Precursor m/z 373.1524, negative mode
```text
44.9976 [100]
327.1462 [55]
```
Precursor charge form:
[M+HCOO]-
What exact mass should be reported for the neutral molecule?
328.1535
Neutral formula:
C17H20N4O3
Annotate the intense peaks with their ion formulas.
327.1462 C17H19N4O3-
double_bond_equivalents:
10
What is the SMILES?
Cc1noc(C)c1CCC(=O)NCc1ccc(-c2ccnn2C)o1
MS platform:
Orbitrap ID-X
Which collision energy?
20% (normalized)
